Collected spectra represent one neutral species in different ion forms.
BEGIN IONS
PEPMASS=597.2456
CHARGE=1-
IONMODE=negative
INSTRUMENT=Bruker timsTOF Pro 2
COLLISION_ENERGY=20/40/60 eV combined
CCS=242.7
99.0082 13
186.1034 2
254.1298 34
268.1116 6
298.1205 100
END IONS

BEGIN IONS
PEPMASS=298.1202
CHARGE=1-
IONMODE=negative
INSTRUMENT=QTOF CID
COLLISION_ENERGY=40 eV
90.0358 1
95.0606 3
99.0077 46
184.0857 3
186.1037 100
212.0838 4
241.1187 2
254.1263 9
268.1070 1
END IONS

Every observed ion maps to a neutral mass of 299.1264 from 597.2456 as [2M-H]-, 299.1275 from 298.1202 as [M-H]-.
Formula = C16H17N3O3
Fragments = from the [2M-H]- precursor, 298.1205 C16H16N3O3-; 254.1298 C15H16N3O-; 99.0082 C4H3O3-
Smiles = OC(=O)C1CC(=O)N(c2cccc(-n3nc(C)cc3C)c2)C1
Name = 1-[3-(3,5-dimethyl-1H-pyrazol-1-yl)phenyl]-5-oxopyrrolidine-3-carboxylic acid
